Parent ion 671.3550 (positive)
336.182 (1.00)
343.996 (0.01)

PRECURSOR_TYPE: [2M+H]+. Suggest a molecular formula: C19H21N5O. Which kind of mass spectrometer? Bruker timsTOF Pro 2. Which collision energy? 20 eV. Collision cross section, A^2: 267.4.
